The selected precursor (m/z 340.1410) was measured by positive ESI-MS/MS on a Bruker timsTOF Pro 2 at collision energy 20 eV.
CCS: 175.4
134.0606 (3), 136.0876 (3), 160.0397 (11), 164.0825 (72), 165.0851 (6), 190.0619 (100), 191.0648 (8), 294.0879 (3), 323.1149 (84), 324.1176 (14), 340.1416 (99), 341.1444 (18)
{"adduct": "[M+H]+", "formula": "C17H17N5O3", "rdbe": "12", "smiles": "Cn1nc(-c2ccco2)cc1NC(=O)NCc1cccc(C(N)=O)c1"}
